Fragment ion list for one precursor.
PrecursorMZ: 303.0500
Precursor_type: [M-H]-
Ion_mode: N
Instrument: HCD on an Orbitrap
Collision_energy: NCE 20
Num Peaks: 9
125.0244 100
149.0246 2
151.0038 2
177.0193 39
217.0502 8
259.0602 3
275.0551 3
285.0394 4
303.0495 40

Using [M-H]-, the arithmetic 303.0500 + 1.0073 gives 304.0573 Da for M.
Candidates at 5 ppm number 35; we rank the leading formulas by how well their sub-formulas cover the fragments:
C9H13N4O6P 0.0 ppm, 100%
C10H13ClN4O5 -0.6 ppm, 100%
C15H12O7 -3.4 ppm, 100%
Tie-break: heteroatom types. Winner C15H12O7 (-3.4 ppm, RDBE 10); runner-up C9H13N4O6P needs more element kinds.
With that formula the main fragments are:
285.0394 C15H9O6-, loss of water (H2O)
275.0551 C14H11O6-, loss of carbon monoxide (CO)
259.0602 C14H11O5-, loss of CO2
217.0502 C12H9O4-, loss of C3H2O3
177.0193 C9H5O4-, loss of C6H6O3
125.0244 C6H5O3-, loss of C9H6O4
Assign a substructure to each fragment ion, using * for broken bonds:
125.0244 *Oc1cc(O)cc(O)c1*
Annotation: O=C1c2c(O)cc(O)cc2OC(c2c(O)cccc2O)C1O, C15H12O7
Natural-product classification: Shikimates and Phenylpropanoids > Flavonoids
Q: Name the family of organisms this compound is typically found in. Lamiaceae
